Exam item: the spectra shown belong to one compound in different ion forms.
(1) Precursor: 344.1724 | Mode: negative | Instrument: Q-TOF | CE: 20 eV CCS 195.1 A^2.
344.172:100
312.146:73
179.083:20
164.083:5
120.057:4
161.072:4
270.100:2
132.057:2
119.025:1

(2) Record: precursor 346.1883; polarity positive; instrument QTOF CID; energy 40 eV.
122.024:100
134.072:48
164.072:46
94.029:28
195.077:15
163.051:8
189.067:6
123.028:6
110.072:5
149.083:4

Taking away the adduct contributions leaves 345.1797 from 344.1724 as [M-H]-; 345.1810 from 346.1883 as [M+H]+.
Q: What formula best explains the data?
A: C17H23N5O3
Q: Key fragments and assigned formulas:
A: from the [M-H]- precursor, 312.146 C16H18N5O2-, 179.083 C9H11N2O2-, 164.083 C8H10N3O-, 161.072 C9H9N2O-, 120.057 C6H6N3-
Q: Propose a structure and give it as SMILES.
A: COC1CC(c2nc(C)n[nH]2)N(C(=O)c2ccnc(OC(C)C)c2)C1
